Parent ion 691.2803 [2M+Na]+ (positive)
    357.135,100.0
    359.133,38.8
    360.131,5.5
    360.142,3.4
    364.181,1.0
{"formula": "C18H23ClN2O2", "precursor_ion": "C36H46Cl2N4NaO4+", "rdbe": "8", "instrument": "Bruker timsTOF Pro 2", "collision_energy": "60 eV", "ccs": "256.4"}
